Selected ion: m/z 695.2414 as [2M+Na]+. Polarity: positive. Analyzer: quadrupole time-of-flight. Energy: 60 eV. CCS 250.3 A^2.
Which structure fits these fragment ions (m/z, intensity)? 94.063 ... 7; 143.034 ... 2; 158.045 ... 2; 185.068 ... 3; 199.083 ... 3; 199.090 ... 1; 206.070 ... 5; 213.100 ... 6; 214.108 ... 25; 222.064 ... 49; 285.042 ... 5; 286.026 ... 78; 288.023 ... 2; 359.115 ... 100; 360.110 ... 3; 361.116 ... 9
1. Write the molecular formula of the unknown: C15H20N4O3S
2. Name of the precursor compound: N-(butan-2-yl)-2-(1-methyl-1H-imidazole-4-sulfonamido)benzamide
3. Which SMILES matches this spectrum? C(C)(CC)NC(=O)c1ccccc1NS(=O)(=O)c1cn(C)cn1
